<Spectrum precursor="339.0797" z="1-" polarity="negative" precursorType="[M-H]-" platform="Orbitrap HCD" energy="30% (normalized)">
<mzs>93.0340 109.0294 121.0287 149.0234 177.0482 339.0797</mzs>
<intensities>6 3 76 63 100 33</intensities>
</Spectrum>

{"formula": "C18H16N2O3S", "smiles": "CCc1cccc2sc(NC(=O)C3COc4ccccc4O3)nc12"}
